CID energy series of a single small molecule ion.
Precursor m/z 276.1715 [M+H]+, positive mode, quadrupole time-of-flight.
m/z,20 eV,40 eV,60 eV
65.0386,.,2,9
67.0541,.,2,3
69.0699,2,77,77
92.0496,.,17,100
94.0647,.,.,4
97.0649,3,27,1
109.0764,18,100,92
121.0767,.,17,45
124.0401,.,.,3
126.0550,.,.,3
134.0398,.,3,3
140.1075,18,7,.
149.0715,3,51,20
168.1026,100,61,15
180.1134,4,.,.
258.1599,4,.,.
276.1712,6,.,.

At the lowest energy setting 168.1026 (C9H14NO2+) is the base peak; at the highest, 92.0496 (C6H6N+) is.
Q: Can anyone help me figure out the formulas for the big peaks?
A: 168.1026 C9H14NO2+, 149.0715 C8H9N2O+, 140.1075 C8H14NO+, 121.0767 C7H9N2+, 109.0764 C6H9N2+, 97.0649 C6H9O+, 92.0496 C6H6N+, 69.0699 C5H9+
Q: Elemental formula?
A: C15H21N3O2
Q: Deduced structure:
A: Cc1ccnc(NC(=O)CN(C)C(=O)C2CCCC2)c1
Q: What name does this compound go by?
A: 2-(1-cyclopentyl-N-methylformamido)-N-(4-methylpyridin-2-yl)acetamide
